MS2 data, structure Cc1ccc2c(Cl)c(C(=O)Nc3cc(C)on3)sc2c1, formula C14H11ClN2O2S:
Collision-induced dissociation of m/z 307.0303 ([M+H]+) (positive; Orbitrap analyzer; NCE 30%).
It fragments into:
125.0343:11 183.0029:10 208.9822:100 265.0198:4 307.0303:2
